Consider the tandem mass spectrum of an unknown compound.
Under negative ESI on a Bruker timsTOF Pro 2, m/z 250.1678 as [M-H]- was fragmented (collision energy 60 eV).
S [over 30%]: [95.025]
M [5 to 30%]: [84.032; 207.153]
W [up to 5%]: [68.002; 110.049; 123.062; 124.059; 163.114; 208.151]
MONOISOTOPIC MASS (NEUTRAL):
251.1746
Which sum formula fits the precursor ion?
C12H20N5O-
Fragmentation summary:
84.032 CH2N5-
Formula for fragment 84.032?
CH2N5-
What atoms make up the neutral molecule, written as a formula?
C12H21N5O
RDBE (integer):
5
Anyone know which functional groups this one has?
amide
Elucidated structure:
CCC(CC1CCCCC1)C(=O)Nc1nnn[nH]1
